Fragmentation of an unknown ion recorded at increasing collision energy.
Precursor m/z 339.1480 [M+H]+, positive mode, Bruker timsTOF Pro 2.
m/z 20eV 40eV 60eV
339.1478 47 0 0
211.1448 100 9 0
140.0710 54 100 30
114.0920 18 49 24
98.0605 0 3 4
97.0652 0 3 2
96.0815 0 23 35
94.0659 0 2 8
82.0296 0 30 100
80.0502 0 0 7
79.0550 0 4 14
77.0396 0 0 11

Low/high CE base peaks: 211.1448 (C11H19N2O2+) / 82.0296 (C4H4NO+).
Fragments: 211.1448 C11H19N2O2+, 140.0710 C7H10NO2+, 114.0920 C6H12NO+, 96.0815 C6H10N+, 82.0296 C4H4NO+, 79.0550 C6H7+, 77.0396 C6H5+
Formula: C17H23ClN2O3
Smiles: CCC(CNC(=O)N1CC2CCC(C1)O2)Oc1ccccc1Cl
